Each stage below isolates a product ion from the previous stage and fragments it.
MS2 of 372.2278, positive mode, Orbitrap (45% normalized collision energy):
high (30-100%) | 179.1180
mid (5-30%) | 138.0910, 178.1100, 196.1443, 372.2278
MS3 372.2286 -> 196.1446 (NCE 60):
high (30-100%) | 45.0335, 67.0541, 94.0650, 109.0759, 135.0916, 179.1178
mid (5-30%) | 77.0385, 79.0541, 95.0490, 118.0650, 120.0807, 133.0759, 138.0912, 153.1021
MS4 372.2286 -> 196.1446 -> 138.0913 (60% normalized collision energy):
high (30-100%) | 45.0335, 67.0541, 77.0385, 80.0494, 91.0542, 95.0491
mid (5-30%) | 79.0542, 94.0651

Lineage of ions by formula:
C21H30N3O3+ -(C11H12O2)-> C10H18N3O+ -(C2H6N2)-> C8H12NO+
Adduct: [M+H]+
Formula: C21H29N3O3
Smiles: Cc1nc2c(n1CCO)CCC(NC(=O)Cc1cccc(OC(C)C)c1)C2
